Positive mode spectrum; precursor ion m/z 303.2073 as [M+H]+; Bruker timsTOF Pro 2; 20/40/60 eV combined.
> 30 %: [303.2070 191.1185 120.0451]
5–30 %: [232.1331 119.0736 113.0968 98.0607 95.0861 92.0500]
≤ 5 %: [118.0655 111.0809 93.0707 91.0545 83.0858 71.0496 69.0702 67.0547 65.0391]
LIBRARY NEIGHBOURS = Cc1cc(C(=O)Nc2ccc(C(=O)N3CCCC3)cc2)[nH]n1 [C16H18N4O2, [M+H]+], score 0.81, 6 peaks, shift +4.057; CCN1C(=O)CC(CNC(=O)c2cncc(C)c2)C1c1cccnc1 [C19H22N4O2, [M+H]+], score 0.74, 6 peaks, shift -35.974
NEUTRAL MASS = 302.1994
CANDIDATE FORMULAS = C11H26N8S (-0.3 ppm), C18H26N2O2 (+2.0 ppm), C13H27ClN6 (+4.8 ppm); 10 CHNOPSFCl formulas within 10 ppm
FORMULA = C18H26N2O2
SMILES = c1cc(NC(C)C2CCOCC2)cc(C(=O)N2CCCC2)c1
